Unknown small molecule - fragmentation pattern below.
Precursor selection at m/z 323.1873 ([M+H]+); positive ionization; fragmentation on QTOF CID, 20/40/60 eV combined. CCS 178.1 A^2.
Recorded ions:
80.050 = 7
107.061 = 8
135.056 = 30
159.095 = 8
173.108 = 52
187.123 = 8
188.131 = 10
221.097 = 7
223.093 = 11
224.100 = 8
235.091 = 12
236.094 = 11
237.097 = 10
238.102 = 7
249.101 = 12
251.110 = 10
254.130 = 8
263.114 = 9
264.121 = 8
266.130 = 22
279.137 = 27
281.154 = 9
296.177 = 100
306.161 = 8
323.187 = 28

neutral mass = 322.1794
precursor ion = C19H23N4O+
fragments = 279.137 C17H17N3O+, 266.130 C16H16N3O+, 249.101 C16H13N2O+, 236.094 C15H12N2O+, 188.131 C12H16N2+, 187.123 C12H15N2+, 173.108 C11H13N2+, 135.056 C7H7N2O+
formula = C19H22N4O
rdbe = 11
groups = amide; aniline nitrogen; benzene ring; pyrimidine
smiles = CCc1ncncc1C(=O)N1CCN(C2CC2)c2c(C)cccc21
